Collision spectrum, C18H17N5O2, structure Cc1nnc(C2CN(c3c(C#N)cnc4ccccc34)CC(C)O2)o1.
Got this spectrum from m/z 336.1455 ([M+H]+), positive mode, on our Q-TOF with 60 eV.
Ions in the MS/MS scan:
msms:
  210.0666: 14  # C12H8N3O+
  195.0781: 12
  194.0722: 22  # C12H8N3+
  183.0806: 27
  182.0717: 100  # C11H8N3+
  181.0645: 95
  180.0567: 12  # C11H6N3+
  168.0689: 43  # C11H8N2+
  155.0611: 99  # C10H7N2+
  154.0533: 44  # C10H6N2+
  128.0498: 19  # C9H6N+
